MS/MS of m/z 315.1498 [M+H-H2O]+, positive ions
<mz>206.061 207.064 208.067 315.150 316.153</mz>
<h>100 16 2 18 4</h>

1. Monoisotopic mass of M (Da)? 332.1525
2. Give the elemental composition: C21H20N2O2
3. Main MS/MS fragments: 206.061 C14H8NO+
4. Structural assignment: O=C(c1ccccc1-c1ccccc1C#N)N1CCC(O)(C2CC2)C1
5. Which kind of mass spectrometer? Bruker timsTOF Pro 2
6. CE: 20 eV
7. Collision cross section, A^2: 172.7
